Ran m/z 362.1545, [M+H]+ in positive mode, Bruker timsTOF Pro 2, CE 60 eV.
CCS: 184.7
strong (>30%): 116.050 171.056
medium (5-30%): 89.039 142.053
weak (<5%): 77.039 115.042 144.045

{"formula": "C18H23N3O3S", "smiles": "CN(C(=O)c1ccn(-c2ccccc2)n1)C1CCCCC1S(C)(=O)=O"}
